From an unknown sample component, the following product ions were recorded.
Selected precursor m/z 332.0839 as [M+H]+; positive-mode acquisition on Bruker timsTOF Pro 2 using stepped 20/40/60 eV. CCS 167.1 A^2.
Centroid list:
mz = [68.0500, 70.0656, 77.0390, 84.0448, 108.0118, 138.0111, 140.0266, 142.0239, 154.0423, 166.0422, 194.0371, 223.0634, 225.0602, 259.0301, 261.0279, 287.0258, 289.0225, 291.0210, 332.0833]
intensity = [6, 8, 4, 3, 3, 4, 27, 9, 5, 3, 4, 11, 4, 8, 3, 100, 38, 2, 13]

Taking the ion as [M+H]+, the neutral mass is 332.0839 - 1.0073 = 331.0766 Da.
Of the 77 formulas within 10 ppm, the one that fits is C13H18ClN3O3S (+2.7 ppm, RDBE 6).
Fragment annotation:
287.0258 C11H12ClN2O3S+, loss of dimethylamine or ethylamine (C2H7N)
259.0301 C10H12ClN2O2S+, loss of C3H7NO
223.0634 C11H12ClN2O+, loss of C2H7NO2S
140.0266 C7H7ClN+, loss of C6H12N2O3S
70.0656 C4H8N+, loss of C9H11ClN2O3S; pyrrolinium (proline/pyrrolidine immonium)
Candidate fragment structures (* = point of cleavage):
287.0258 *S(=O)(=O)N(C)C1CCN(c2ccccc2Cl)C1=O
223.0634 *N(C)C1CCN(c2ccccc2Cl)C1=O
140.0266 *CN(*)c1ccccc1Cl
Identified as CN(C)S(=O)(=O)N(C)C1CCN(c2ccccc2Cl)C1=O (molecular formula C13H18ClN3O3S).
Stereochemistry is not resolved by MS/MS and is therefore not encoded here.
